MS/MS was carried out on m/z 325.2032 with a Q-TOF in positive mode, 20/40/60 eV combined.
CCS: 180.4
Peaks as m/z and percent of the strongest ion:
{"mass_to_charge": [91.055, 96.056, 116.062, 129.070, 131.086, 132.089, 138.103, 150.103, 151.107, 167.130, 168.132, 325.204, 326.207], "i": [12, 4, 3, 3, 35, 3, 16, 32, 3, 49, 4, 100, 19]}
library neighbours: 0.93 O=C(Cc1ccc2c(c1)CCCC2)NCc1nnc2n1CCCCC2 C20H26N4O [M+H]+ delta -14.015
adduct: [M+H]+
candidate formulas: C11H26ClFN8 (+1.9 ppm), C19H24N4O (+2.8 ppm), C12H21FN10 (+7.6 ppm); 23 CHNOPSFCl formulas within 10 ppm
formula: C19H24N4O
fragments: 167.130 C8H15N4+; 150.103 C8H12N3+; 138.103 C7H12N3+; 131.086 C10H11+; 96.056 C4H6N3+; 91.055 C7H7+
diagnostic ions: 91.055 = benzyl/tropylium
groups: amide, benzene ring
smiles: O=C(NCc1nnc2n1CCCCC2)C1CCCc2ccccc21
name: N-({5H,6H,7H,8H,9H-[1,2,4]triazolo[4,3-a]azepin-3-yl}methyl)-1,2,3,4-tetrahydronaphthalene-1-carboxamide
